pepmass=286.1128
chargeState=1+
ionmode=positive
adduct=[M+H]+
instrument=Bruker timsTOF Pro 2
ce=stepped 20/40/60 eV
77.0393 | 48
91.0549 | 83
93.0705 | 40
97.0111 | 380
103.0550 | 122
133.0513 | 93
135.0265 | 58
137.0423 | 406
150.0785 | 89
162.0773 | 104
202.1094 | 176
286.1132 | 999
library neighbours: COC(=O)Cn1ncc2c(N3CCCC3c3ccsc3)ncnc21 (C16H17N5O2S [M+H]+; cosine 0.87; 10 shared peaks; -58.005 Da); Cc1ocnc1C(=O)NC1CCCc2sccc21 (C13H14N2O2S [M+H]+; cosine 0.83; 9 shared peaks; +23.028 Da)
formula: C14H15N5S
fragments: 202.1094 C10H12N5+, 162.0773 C7H8N5+, 137.0423 C8H9S+, 133.0513 C6H5N4+, 97.0111 C5H5S+
smiles: Cn1ncc2c(N3CCCC3c3ccsc3)ncnc21
